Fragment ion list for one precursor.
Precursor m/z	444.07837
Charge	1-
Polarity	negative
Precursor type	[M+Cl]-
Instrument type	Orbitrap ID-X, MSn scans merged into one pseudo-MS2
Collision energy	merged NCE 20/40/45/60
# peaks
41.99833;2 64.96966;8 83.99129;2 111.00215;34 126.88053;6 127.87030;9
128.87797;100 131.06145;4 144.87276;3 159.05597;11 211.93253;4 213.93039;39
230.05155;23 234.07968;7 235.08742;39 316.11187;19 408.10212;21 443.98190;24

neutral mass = 409.1096
precursor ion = C21H19ClN3O4S-
fragments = 408.10212 C21H18N3O4S-; 235.08742 C15H11N2O-; 159.05597 C9H7N2O-; 131.06145 C8H7N2-; 64.96966 HO2S-
neutral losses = ClH (hydrogen chloride) to 408.10212
formula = C21H19N3O4S
rdbe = 14
groups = sulfonamide, benzene ring, furan
smiles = Cc1ccc(-c2noc(-c3cccc(S(=O)(=O)NCc4ccc(C)o4)c3)n2)cc1
name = N-[(5-METHYLFURAN-2-YL)METHYL]-3-[3-(4-METHYLPHENYL)-1,2,4-OXADIAZOL-5-YL]BENZENE-1-SULFONAMIDE
